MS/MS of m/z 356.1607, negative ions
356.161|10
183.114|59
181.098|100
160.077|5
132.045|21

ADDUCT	[M-H]-
NEUTRAL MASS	357.1689
FORMULA	C19H23N3O4
FRAGMENTS	183.114 C9H15N2O2-; 181.098 C9H13N2O2-; 160.077 C10H10NO-; 132.045 C8H6NO-
CLASS	Indoles and derivatives / Pyrroloindoles
SMILES	CC(=O)N1c2ccccc2C2(O)CC3C(=O)NC(CC(C)C)C(=O)N3C12
NAME	Protubonine A
INSTRUMENT	Orbitrap ID-X
COLLISION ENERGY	NCE 30%
